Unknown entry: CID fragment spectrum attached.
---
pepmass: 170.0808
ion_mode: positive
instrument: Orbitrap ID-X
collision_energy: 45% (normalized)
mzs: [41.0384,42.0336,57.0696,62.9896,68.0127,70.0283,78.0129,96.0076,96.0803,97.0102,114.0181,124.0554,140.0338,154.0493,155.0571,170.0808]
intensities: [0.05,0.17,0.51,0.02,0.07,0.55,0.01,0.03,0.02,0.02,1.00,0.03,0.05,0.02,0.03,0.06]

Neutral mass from [M+H]+: 170.0808 - 1.0073 = 169.0735 Da.
My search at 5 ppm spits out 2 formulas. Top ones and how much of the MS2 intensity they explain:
C6H13F2NS -0.9 ppm, 71%
C8H11NO3 -2.2 ppm, 97%
m/z 70.0283 fits C8H11NO3 (as C3H4NO+) and rules out C6H13F2NS.
C8H11NO3 was retained as the molecular formula: -2.2 ppm, RDBE 4, best fragment agreement.
Subformula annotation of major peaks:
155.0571 C7H9NO3+, loss of a methyl radical (CH3)
140.0338 C6H6NO3+, loss of C2H6
114.0181 C4H4NO3+, loss of butene (C4H8)
70.0283 C3H4NO+, loss of C5H8O2
68.0127 C3H2NO+, loss of C5H10O2
57.0696 C4H9+, loss of C4H3NO3; butyl cation
42.0336 C2H4N+, loss of C6H8O3
41.0384 C3H5+, loss of C5H7NO3
Formula C8H11NO3 - structure CC(C)(C)c1ncc(C(=O)O)o1.
